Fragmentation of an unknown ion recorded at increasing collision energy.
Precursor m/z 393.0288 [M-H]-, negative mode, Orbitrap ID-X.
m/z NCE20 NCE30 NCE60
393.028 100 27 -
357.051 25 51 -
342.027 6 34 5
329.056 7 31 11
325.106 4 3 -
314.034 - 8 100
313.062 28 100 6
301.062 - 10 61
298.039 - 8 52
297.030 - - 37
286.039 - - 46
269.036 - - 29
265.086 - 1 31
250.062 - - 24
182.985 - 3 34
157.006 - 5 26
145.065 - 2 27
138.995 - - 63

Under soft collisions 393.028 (C19H15Cl2O5-) leads; under hard collisions 314.034 (C17H11ClO4-) leads.
FRAGMENTS	357.051 C19H14ClO5-; 342.027 C18H11ClO5-; 329.056 C18H14ClO4-; 314.034 C17H11ClO4-; 313.062 C18H14ClO3-; 301.062 C17H14ClO3-; 298.039 C17H11ClO3-; 182.985 C8H4ClO3-
FORMULA	C19H16Cl2O5
SMILES	CC=C(C)c1c(Cl)c(O)c(C)c2c1Oc1cc(O)c(Cl)c(C)c1C(=O)O2
NAME	Ustin II
